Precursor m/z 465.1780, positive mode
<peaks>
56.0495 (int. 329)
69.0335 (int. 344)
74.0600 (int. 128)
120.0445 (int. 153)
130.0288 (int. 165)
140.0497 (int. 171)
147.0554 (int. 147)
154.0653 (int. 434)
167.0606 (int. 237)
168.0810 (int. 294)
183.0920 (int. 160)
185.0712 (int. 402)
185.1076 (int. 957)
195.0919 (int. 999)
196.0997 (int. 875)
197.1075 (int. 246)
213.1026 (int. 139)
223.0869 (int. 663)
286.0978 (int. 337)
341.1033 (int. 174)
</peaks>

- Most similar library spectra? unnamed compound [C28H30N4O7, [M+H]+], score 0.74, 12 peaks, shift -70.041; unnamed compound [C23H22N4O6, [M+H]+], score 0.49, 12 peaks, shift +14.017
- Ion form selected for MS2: [M+H]+
- Composition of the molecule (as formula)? C24H24N4O6
- RDBE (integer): 15
- Which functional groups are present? ester, lactam, alcohol, methoxy, benzene ring, pyrimidine
- Give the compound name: Tryptoquivaline R
- Best-matching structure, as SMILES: COC(=O)C(CC1(O)c2ccccc2N2C(=O)C(C)(C)N(O)C21)n1cnc2ccccc2c1=O
- MS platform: Orbitrap ID-X
- Collision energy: NCE 60%
